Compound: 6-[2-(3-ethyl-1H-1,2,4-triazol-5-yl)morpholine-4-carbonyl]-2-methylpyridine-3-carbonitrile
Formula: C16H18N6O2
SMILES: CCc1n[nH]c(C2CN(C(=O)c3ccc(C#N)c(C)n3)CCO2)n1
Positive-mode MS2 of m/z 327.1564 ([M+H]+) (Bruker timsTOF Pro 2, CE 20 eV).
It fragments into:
327.157 ... 100 [C16H19N6O2+] | 188.082 ... 80 [C10H10N3O+] | 140.083 ... 11 [C6H10N3O+] | 165.114 ... 10 [C8H13N4+] | 256.120 ... 8 [C13H14N5O+] | 309.147 ... 8 [C16H17N6O+] | 145.040 ... 4 [C8H5N2O+] | 230.093 ... 3 [C12H12N3O2+] | 117.045 ... 2 [C7H5N2+]
CCS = 178.9
